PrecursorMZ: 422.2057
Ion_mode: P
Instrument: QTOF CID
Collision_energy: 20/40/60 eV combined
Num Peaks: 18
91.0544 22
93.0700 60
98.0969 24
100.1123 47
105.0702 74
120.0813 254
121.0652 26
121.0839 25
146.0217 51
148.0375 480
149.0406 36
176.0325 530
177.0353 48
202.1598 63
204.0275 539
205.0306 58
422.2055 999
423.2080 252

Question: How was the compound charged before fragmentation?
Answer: [M+H]+
Question: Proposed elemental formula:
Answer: C22H26F3N3O2
Question: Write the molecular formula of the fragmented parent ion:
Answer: C22H27F3N3O2+
Question: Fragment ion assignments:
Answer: 204.0275 C8H5F3NO2+, 176.0325 C7H5F3NO+, 148.0375 C6H5F3N+, 120.0813 C8H10N+, 105.0702 C8H9+
Question: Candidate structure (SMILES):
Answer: CC1CCCN(Cc2ccccc2CNC(=O)Cn2cc(C(F)(F)F)ccc2=O)C1
